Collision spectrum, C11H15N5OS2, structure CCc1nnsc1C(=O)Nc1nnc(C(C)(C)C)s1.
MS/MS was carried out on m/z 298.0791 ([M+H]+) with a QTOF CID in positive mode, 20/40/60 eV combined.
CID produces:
major (30-100%) at m/z 115.033; 184.055; 298.080.
moderate (5-30%) at m/z 127.992; 158.075; 186.051; 270.074.
minor (0-5%) at m/z 69.009; 84.081; 100.981; 102.012; 141.049.
CCS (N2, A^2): 170.7
